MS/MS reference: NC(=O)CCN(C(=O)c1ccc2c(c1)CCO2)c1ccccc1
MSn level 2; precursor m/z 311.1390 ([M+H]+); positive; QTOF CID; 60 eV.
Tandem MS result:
DOMINANT (above 30% of base peak) at m/z 91.0546 [C7H7+],119.0496 [C8H7O+],147.0446 [C9H7O2+].
CCS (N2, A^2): 171.8
